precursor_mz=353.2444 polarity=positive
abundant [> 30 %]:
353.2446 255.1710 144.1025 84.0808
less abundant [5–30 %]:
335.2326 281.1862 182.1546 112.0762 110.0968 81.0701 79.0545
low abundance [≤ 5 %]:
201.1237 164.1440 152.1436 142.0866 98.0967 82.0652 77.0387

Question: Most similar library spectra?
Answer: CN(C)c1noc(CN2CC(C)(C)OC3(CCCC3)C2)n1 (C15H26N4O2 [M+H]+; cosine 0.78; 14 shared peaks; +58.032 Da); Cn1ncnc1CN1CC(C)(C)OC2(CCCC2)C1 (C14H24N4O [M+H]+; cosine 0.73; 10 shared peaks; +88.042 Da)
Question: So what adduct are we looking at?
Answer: [M+H]+
Question: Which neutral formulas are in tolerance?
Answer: C19H38ClFS (+1.3 ppm), C19H32N2O4 (+2.6 ppm), C14H30F2N6O2 (-7.7 ppm); 25 CHNOPSFCl formulas within 10 ppm
Question: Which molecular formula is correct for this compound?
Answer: C19H32N2O4
Question: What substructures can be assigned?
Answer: ester, amide, methoxy, tertiary amine, piperidine, morpholine
Question: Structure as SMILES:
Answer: COC(=O)C1CCN(C(=O)CN2CC(C)(C)OC3(CCCC3)C2)CC1
Question: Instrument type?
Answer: Bruker timsTOF Pro 2
Question: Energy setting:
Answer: 20/40/60 eV combined
Question: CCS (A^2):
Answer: 187.5
